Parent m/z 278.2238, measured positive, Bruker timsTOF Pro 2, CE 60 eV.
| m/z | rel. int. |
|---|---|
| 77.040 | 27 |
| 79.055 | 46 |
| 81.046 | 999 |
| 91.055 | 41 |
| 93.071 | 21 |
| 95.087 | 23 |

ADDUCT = [M+H]+
NEUTRAL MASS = 277.2154
FORMULA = C16H27N3O
FRAGMENTS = 91.055 C7H7+; 81.046 C4H5N2+; 79.055 C6H7+
SMILES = CC(C)(C)C1CCC(CC(=O)NCc2ncc[nH]2)CC1
NAME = 2-(4-tert-butylcyclohexyl)-N-[(1H-imidazol-2-yl)methyl]acetamide
